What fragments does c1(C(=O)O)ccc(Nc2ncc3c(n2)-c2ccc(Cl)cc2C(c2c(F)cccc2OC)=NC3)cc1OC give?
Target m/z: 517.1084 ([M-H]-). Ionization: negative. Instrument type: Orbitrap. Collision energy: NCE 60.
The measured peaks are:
136.020 83 C7H3FNO-
147.056 75
305.035 87
306.043 110 C17H9ClN3O-
422.056 345
423.064 70
442.063 193
457.086 999 C25H15ClFN4O2-
